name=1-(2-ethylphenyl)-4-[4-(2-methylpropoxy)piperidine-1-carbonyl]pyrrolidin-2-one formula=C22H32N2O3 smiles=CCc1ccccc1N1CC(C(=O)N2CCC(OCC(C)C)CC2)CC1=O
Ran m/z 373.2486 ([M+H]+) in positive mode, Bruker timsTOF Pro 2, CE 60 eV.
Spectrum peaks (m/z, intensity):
84.081 | 3; 91.055 | 3; 118.066 | 24; 119.074 | 100; 134.097 | 45
CCS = 199.3
